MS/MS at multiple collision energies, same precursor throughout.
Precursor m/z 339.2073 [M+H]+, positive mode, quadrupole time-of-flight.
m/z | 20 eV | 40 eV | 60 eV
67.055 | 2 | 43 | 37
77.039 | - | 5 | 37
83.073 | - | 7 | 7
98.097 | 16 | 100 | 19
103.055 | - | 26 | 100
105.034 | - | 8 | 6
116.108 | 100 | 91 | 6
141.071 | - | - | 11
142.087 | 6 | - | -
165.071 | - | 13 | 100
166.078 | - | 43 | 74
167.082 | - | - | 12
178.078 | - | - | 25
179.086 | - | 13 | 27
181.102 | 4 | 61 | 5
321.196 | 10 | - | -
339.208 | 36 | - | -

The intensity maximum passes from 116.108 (C6H14NO+) at low energy to 103.055 (C8H7+) at high energy.
Fragments: 321.196 C21H25N2O+, 181.102 C14H13+, 179.086 C14H11+, 178.078 C14H10+, 166.078 C13H10+, 165.071 C13H9+, 116.108 C6H14NO+, 103.055 C8H7+
Formula: C21H26N2O2
Smiles: CN(CC1CC(O)C1)C(=O)NCC(c1ccccc1)c1ccccc1
Name: 1-(2,2-diphenylethyl)-3-[(3-hydroxycyclobutyl)methyl]-3-methylurea
